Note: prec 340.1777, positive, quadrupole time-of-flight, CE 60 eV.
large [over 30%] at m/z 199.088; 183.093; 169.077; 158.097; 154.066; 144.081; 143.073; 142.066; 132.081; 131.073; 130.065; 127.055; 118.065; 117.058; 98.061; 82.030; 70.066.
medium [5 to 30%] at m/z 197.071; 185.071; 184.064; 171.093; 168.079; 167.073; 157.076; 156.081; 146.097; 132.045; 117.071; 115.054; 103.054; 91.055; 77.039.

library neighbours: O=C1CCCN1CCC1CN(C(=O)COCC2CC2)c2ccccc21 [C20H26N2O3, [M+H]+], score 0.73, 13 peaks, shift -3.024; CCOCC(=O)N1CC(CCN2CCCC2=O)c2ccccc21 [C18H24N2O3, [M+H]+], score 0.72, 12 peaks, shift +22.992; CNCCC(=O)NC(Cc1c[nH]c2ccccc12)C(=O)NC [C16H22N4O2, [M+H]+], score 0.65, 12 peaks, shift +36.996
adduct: [M+H]+
candidate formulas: C18H21N5O2 (+2.6 ppm), C10H22F5N5O2 (+3.1 ppm), C15H25ClF3N3 (+4.5 ppm), C13H19F2N9 (-8.0 ppm); 33 CHNOPSFCl formulas within 10 ppm
formula: C18H21N5O2
name: 1-{2-[1-(1-methyl-1H-1,2,3-triazole-5-carbonyl)-2,3-dihydro-1H-indol-3-yl]ethyl}pyrrolidin-2-one
smiles: O=C1CCCN1CCC1CN(C(=O)c2cnnn2C)c2ccccc21
